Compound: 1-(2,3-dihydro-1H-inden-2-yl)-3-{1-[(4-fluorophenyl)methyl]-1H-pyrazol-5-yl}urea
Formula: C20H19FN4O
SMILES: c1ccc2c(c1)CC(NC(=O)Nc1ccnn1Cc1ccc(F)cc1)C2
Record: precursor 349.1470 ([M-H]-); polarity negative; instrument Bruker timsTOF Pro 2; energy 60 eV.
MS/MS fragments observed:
81.0337 (1000)
94.0412 (88) = C4H4N3-
95.0307 (99) = C6H4F-
149.0515 (113)
188.0626 (93) = C10H7FN3-
